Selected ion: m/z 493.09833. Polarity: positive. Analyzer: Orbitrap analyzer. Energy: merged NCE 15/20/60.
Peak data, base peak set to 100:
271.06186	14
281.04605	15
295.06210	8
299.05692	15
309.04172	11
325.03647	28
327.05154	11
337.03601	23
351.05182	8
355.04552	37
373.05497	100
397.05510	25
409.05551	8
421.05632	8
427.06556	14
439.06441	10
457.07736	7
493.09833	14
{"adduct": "[M+H]+", "neutral_mass": "492.0904", "formula": "C22H20O13", "fragments": "355.04552 C18H11O8+; 337.03601 C18H9O7+; 325.03647 C17H9O7+", "groups": "carboxylic acid; ketone; phenol; alcohol; benzene ring", "name": "Carminic acid", "smiles": "Cc1c(C(=O)O)c(O)cc2c1C(=O)c1c(O)c(C3OC(CO)C(O)C(O)C3O)c(O)c(O)c1C2=O"}
